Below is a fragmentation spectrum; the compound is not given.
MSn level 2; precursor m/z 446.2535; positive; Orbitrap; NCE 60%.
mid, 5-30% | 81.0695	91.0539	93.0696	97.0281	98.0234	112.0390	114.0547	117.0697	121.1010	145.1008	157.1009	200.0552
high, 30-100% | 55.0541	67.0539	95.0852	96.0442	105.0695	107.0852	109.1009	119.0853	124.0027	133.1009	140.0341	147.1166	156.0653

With [M+H]+ as the ion type, we get M = 446.2535 - 1.0073 = 445.2462.
Considering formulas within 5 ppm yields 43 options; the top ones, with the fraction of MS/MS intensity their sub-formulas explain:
C25H35NO6 -0.5 ppm, 100%
C19H36N5O5P +1.8 ppm, 100%
C18H35N7O4S -2.0 ppm, 100%
Equal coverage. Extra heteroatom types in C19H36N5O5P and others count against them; C25H35NO6 stands (-0.5 ppm, RDBE 9).
Main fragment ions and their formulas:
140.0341 C6H6NO3+, loss of C19H30O3
133.1009 C10H13+, loss of C15H23NO6
124.0027 C5H2NO3+, loss of C20H34O3
119.0853 C9H11+, loss of C16H25NO6
109.1009 C8H13+, loss of C17H23NO6
107.0852 C8H11+, loss of C17H25NO6
105.0695 C8H9+, loss of C17H27NO6
95.0852 C7H11+, loss of C18H25NO6
67.0539 C5H7+, loss of C20H29NO6
Fragment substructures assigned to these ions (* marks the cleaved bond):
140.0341 *CC1NC(=O)C(=C(*)O)C1=O
124.0027 *C(O)=C1C(=O)NC(*)C1=O
109.1009 *C1CC(C)CC(C)C1*
95.0852 *C=CC(*)C(C)=CC
Confirmed: C(=O)(O)C(C)(O)CC1NC(=O)C(=C(O)C2C(C(C)=CC)C=CC3CC(C)CC(C)C32)C1=O (C25H35NO6).
FYI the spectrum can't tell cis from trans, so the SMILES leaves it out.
